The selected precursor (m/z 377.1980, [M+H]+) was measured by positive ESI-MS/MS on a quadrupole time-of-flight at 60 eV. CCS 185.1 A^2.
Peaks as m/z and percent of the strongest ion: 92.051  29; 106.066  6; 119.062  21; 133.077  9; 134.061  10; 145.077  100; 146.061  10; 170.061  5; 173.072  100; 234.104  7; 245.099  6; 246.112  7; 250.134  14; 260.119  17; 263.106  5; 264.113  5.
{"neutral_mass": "376.1899", "precursor_ion": "C22H25N4O2+", "fragments": "260.119 C17H14N3+; 250.134 C16H16N3+; 173.072 C10H9N2O+; 146.061 C9H8NO+; 145.077 C9H9N2+; 134.061 C8H8NO+; 133.077 C8H9N2+; 119.062 C7H7N2+", "formula": "C22H24N4O2", "rdbe": "13", "groups": "amide, aniline nitrogen, benzene ring, pyridine, pyrrolidine, pyrimidine", "smiles": "Cc1cccc(NCc2cc(=O)n3cccc(C)c3n2)c1C(=O)N1CCCC1"}
